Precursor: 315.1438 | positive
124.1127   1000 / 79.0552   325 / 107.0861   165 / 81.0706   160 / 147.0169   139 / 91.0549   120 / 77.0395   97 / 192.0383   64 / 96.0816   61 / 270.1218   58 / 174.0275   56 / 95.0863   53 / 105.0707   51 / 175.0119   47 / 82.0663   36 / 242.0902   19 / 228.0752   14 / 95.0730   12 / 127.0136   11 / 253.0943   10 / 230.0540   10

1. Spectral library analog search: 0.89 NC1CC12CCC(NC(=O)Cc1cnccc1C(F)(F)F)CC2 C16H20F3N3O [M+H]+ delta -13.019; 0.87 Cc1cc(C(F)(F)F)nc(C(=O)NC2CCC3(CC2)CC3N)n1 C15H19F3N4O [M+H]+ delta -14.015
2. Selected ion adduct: [M+H]+
3. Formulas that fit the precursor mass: C12H22F3N2O2P (-1.8 ppm), C14H17F3N4O (+3.4 ppm), C12H23FO8 (-3.7 ppm), C19H22O2S (+7.9 ppm); 42 CHNOPSFCl formulas within 10 ppm
4. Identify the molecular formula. C14H17F3N4O
5. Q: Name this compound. N-{1-aminospiro[2.5]octan-6-yl}-6-(trifluoromethyl)pyrimidine-4-carboxamide
6. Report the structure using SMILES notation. NC1CC12CCC(NC(=O)c1cc(C(F)(F)F)ncn1)CC2
7. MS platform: Bruker timsTOF Pro 2
8. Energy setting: 40 eV
9. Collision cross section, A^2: 174.4
